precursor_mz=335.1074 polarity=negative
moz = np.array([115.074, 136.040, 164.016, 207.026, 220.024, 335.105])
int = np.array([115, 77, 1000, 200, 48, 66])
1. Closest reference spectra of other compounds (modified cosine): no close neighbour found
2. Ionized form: [M-H]-
3. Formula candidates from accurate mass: C8H22ClFN6O3S (0.0 ppm), C16H20N2O4S (+0.9 ppm), C12H19F2N4O3P (-4.8 ppm), C10H22F2N2O6S (-5.9 ppm); 76 CHNOPSFCl formulas within 10 ppm
4. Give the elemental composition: C16H20N2O4S
5. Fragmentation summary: 164.016 C8H6NOS-, 136.040 C7H6NO2-, 115.074 C6H11O2-
6. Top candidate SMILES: C(C(C)C)C(CNC(=O)c1ccc2c(c1)NC(=O)CS2)C(=O)O
7. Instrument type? Bruker timsTOF Pro 2
8. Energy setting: 40 eV
9. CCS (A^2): 191.0
